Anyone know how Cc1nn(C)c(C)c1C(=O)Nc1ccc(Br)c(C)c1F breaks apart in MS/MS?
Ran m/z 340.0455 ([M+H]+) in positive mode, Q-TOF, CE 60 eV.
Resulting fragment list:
abundant (above 30% of base peak) | 96.037,111.092 [C6H11N2+],137.072 [C7H9N2O+],174.956 [C6H5BrF+],201.967 [C7H6BrFN+]
less abundant (5-30%) | 103.042 [C7H5N+],122.041 [C7H5FN+],123.049 [C7H6FN+]
Ion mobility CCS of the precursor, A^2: 174.7
